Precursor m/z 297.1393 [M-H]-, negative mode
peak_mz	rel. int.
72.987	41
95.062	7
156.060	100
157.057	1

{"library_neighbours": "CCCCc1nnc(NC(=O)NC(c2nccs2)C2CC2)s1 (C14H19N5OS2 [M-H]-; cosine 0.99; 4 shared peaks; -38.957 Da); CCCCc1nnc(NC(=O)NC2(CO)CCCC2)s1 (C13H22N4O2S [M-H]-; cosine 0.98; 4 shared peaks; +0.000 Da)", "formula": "C13H22N4O2S", "fragments": "156.060 C6H10N3S-, 95.062 C5H7N2-", "smiles": "CC(C)Cc1nnc(NC(=O)NC2(C)CCOCC2)s1", "instrument": "Bruker timsTOF Pro 2", "collision_energy": "40 eV", "ccs": "179.8"}
